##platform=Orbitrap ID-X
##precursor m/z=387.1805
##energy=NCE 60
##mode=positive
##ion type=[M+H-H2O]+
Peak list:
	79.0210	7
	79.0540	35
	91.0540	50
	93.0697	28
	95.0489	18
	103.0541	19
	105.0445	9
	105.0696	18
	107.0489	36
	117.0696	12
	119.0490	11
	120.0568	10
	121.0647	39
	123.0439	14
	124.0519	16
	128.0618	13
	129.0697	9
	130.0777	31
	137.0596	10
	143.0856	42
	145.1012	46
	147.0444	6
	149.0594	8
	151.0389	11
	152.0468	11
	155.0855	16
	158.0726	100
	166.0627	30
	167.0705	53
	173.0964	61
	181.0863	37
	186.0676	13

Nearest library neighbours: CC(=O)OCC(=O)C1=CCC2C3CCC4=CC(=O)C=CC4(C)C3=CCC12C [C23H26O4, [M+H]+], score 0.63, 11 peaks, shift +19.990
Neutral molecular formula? C22H28O7
What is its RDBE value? 9
Structural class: Tetrahydrofuran lignans
Which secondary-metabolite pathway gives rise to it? Shikimates and Phenylpropanoids / Lignans / Furanoid lignans
Functional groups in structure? phenol, methoxy, benzene ring
Structure, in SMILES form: COc1cc(C2OC(c3cc(OC)c(O)c(OC)c3)C(C)C2C)cc(OC)c1O
Compound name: Fragransin B2
Anyone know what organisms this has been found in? Licaria aurea
